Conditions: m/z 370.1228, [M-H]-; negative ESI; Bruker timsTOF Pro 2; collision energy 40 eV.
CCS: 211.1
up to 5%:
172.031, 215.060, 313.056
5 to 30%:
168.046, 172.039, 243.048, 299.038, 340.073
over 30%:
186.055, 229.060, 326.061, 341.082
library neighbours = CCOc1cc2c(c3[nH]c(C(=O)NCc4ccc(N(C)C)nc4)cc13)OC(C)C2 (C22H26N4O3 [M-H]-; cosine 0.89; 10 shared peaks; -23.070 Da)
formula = C19H21N3O3S
fragments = 341.082 C17H15N3O3S-, 326.061 C16H12N3O3S-, 229.060 C12H9N2O3-
smiles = CCOc1cc2c(c3[nH]c(C(=O)NCc4nc(C)cs4)cc13)OC(C)C2
name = 5-ethoxy-2-methyl-N-[(4-methyl-1,3-thiazol-2-yl)methyl]-2H,3H,8H-furo[3,2-g]indole-7-carboxamide
